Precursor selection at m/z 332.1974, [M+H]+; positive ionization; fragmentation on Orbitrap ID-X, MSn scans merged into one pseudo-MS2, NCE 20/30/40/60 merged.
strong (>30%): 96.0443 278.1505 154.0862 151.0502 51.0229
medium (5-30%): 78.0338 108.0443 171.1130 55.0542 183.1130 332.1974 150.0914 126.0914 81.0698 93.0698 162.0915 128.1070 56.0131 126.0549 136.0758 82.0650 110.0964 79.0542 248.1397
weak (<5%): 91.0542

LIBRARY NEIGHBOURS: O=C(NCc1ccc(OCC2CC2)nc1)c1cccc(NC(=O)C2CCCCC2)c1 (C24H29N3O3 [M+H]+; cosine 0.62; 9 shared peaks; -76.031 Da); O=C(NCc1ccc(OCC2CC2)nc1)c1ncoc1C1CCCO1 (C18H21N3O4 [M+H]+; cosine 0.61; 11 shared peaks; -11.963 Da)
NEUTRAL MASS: 331.1896
FORMULA: C18H25N3O3
RDBE: 8
GROUPS: urea, pyridine, piperidine
SMILES: C1COC12CCN(C(=O)NCc1ccc(OCC3CC3)nc1)CC2
